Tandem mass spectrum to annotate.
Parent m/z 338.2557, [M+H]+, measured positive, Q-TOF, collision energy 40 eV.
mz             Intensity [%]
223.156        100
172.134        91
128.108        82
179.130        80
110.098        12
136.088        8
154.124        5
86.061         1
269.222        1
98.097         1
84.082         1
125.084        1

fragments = 223.156 C11H19N4O+, 179.130 C9H15N4+, 172.134 C9H18NO2+, 128.108 C7H14NO+, 110.098 C7H12N+
formula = C17H31N5O2
rdbe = 5
groups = alcohol, tertiary amine, piperidine, morpholine
smiles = CC1CN(CC(O)CN2CCCC(Cn3cncn3)C2)CC(C)O1
